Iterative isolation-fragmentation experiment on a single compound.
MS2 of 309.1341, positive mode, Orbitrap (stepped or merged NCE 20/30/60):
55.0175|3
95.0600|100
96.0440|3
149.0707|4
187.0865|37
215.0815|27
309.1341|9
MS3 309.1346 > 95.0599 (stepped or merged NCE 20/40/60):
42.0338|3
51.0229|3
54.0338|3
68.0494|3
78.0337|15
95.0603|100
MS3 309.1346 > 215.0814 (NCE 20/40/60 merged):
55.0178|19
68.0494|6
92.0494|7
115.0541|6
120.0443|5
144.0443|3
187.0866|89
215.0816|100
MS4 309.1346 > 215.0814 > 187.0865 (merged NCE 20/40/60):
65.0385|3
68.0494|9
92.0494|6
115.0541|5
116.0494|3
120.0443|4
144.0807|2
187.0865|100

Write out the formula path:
C17H17N4O2+ -(C12H10N2O2)-> C5H7N2+
C17H17N4O2+ -(C5H6N2)-> C12H11N2O2+ -(CO)-> C11H11N2O+
Which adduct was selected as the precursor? [M+H]+. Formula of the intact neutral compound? C17H16N4O2. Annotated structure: O=C(CCCc1nc(=O)c2ccccc2[nH]1)Nc1ccncc1.
